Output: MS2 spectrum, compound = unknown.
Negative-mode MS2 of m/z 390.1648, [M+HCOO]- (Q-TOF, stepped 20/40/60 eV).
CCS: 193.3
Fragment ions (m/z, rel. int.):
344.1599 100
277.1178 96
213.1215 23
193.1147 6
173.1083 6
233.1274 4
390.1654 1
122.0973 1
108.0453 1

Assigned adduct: [M+HCOO]-. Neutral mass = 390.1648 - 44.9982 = 345.1666 Da.
Mass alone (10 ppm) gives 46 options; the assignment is C16H22F3N3O2, error +0.5 ppm, RDBE 6.
Working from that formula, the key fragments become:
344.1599 C16H21F3N3O2-, loss of formic acid from the adduct (CH2O2)
173.1083 C11H13N2-, loss of C6H10F3NO4
Hit: 3-cyclopropyl-N-{2-[1-(2,2,2-trifluoroethyl)piperidin-4-yl]ethyl}-1,2-oxazole-4-carboxamide, C16H22F3N3O2, O=C(NCCC1CCN(CC(F)(F)F)CC1)c1conc1C1CC1
